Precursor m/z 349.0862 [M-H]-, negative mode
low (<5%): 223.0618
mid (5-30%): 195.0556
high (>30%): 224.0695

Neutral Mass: 350.0934
Formula: C19H15ClN4O
Smiles: c1cc(-c2ccc(=O)n(Cc3cccc(Cl)c3)c2)cc2[nH]nc(N)c12
Instrument: Orbitrap ID-X
Collision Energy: NCE 45
